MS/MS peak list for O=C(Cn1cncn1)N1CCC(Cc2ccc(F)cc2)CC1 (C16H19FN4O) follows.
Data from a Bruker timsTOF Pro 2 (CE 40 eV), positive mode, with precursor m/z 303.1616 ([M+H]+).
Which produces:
70.065; 11 "C4H8N+"
82.065; 18 "C5H8N+"
96.081; 9 "C6H10N+"
109.045; 41 "C7H6F+"
149.076; 11 "C10H10F+"
163.092; 12 "C11H12F+"
192.119; 100 "C12H15FN+"
206.134; 83 "C13H17FN+"
Collision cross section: 180.3
